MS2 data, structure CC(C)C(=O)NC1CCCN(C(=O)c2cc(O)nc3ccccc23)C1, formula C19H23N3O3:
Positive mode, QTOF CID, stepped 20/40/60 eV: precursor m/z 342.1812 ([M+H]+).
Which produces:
mass: 116.0500 int: 0.51;
mass: 144.0452 int: 0.28;
mass: 172.0401 int: 0.58;
mass: 255.1133 int: 0.52;
mass: 272.1399 int: 1.00;
mass: 342.1818 int: 0.87
CCS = 178.7
